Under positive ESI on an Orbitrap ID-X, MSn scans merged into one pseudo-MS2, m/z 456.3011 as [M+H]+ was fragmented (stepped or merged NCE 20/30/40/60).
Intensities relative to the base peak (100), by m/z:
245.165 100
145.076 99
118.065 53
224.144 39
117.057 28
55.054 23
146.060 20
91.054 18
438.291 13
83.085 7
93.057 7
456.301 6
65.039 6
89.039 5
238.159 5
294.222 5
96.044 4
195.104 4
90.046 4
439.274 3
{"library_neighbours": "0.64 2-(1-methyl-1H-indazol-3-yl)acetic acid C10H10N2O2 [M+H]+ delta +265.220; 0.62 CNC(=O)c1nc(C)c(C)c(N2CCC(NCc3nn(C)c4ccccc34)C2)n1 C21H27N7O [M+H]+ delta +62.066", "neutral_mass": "455.2937", "formula": "C30H37N3O", "fragments": "245.165 C15H21N2O+; 224.144 C16H18N+; 146.060 C9H8NO+; 145.076 C9H9N2+; 118.065 C8H8N+; 117.057 C8H7N+; 91.054 C7H7+; 55.054 C4H7+", "smiles": "N(CC(N)C(C)CC)(C(=O)C1CC1c1ccccn1)c1ccc(-c2ccc(CCC)cc2)cc1", "name": "(1R,2R)-2-PCCA"}
